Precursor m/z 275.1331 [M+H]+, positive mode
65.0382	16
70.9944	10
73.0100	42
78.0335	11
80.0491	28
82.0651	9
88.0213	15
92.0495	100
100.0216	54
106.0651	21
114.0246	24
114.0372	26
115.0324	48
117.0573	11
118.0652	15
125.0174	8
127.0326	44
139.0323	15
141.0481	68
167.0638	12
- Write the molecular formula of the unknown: C14H18N4S
- Which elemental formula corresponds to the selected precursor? C14H19N4S+
- Note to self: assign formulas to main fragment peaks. 141.0481 C6H9N2S+, 127.0326 C5H7N2S+, 115.0324 C4H7N2S+, 100.0216 C4H6NS+, 92.0495 C6H6N+
- Compute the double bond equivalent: 8
- Structure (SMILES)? Cc1csc(N2CCN(Cc3ccccn3)CC2)n1
- Name: 1-(4-methyl-1,3-thiazol-2-yl)-4-[(pyridin-2-yl)methyl]piperazine
- Instrument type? Bruker timsTOF Pro 2
- Energy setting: 60 eV
- Collision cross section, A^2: 165.5
